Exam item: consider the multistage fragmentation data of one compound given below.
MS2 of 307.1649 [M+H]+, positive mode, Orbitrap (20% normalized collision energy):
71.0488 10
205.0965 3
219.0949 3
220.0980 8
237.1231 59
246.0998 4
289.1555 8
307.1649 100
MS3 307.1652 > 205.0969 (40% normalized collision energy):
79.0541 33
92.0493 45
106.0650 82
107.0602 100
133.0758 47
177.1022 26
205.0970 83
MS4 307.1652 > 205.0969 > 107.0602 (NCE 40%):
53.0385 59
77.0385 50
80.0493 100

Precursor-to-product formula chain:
C16H23N2O4+ -(C5H10O2)-> C11H13N2O2+
{"formula": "C16H22N2O4", "smiles": "C1COCCN1c1ccc(C(=O)OC)cc1NC(=O)CCC"}
